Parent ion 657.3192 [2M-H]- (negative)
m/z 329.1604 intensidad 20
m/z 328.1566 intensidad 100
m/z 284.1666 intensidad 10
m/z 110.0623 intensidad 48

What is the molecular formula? C19H23NO4. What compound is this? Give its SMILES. CCC(C)C(C(=O)NCc1cc(C(=O)O)c(C)o1)c1ccccc1. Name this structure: 2-methyl-5-[(3-methyl-2-phenylpentanamido)methyl]furan-3-carboxylic acid. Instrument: Bruker timsTOF Pro 2. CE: 40 eV. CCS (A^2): 261.6.
